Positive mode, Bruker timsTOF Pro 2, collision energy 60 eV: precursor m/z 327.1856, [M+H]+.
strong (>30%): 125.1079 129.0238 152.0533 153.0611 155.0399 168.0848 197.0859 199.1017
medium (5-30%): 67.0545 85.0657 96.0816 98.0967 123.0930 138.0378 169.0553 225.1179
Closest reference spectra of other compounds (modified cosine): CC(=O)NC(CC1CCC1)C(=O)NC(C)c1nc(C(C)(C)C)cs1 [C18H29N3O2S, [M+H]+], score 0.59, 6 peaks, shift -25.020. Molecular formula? C15H26N4O2S. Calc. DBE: 5. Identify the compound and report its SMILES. CC1CCN(c2nnc(SCCO)n2CC2CCCO2)CC1. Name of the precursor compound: 2-{[5-(4-methylpiperidin-1-yl)-4-[(oxolan-2-yl)methyl]-4H-1,2,4-triazol-3-yl]sulfanyl}ethan-1-ol.
